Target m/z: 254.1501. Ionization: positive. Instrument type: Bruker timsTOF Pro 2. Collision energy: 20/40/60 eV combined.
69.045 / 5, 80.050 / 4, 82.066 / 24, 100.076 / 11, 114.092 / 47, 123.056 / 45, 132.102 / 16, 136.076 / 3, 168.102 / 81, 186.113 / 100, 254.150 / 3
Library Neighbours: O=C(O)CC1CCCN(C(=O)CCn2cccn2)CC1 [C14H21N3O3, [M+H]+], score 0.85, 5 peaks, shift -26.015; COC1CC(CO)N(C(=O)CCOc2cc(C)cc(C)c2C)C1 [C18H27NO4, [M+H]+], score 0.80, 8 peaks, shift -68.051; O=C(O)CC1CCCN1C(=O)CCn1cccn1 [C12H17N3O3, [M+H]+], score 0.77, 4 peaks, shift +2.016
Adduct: [M+H]+
Neutral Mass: 253.1426
Formula: C12H19N3O3
Fragments: 186.113 C9H16NO3+; 168.102 C9H14NO2+; 123.056 C6H7N2O+; 114.092 C6H12NO+; 82.066 C5H8N+
Smiles: COC1CC(CO)N(C(=O)CCn2cccn2)C1
